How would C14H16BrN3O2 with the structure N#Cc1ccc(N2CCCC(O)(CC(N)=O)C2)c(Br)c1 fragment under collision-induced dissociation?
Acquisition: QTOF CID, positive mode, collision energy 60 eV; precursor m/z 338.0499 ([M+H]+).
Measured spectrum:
195.0923:100[C13H11N2+] 258.9868:90[C12H8BrN2+] 181.0769:73[C12H9N2+] 208.9718:67[C8H6BrN2+] 206.9564:59[C8H4BrN2+] 129.0452:54[C8H5N2+] 275.0185:53[C13H12BrN2+] 155.0624:51[C10H7N2+]
